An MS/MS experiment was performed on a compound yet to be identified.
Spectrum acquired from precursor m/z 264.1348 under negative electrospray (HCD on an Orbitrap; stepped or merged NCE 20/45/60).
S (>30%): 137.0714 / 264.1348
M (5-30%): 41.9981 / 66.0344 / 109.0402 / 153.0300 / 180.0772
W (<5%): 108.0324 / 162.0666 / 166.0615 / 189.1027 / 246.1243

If [M-H]- is correct, the neutral compound is 264.1348 + 1.0073 = 265.1421 Da.
Against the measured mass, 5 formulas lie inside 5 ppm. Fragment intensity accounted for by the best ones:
C8H20ClN7O +1.1 ppm, 36%
C11H21F2N3S -1.3 ppm, 18%
C7H20N7O2P +1.8 ppm, 86%
C13H19N3O3 -2.1 ppm, 100%
Most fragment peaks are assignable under C13H19N3O3, so it is kept (-2.1 ppm, RDBE 6).
Product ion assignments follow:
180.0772 C8H10N3O2-, loss of C5H8O
137.0714 C7H9N2O-, loss of C6H9NO2
109.0402 C5H5N2O-, loss of C8H13NO2
66.0344 C4H4N-, loss of C9H14N2O3
41.9981 CNO-, loss of C12H18N2O2; cyanate
These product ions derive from CN(CC1(O)CCCC1)C(=O)c1cc(C(N)=O)c[nH]1, molecular formula C13H19N3O3.
